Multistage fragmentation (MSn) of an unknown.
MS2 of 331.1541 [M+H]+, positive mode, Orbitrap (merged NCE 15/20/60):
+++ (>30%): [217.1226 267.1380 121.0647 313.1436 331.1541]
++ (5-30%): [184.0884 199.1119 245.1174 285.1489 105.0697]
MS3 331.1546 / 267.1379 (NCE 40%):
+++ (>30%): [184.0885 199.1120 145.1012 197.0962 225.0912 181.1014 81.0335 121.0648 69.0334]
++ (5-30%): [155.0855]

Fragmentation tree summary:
C19H23O5+, minus CH4O3 gives C18H19O2+
{"formula": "C19H22O5", "class": "Prenol lipids / Terpene lactones", "np_class": "Terpenoids > Diterpenoids > Colensane and Clerodane diterpenoids", "name": "5'-(furan-3-yl)-4a-hydroxy-4,7-dimethylspiro[5,6,7,8a-tetrahydro-1H-naphthalene-8,3'-oxolane]-2,2'-dione", "smiles": "CC1=CC(=O)CC2C1(O)CCC(C)C21CC(c2ccoc2)OC1=O"}
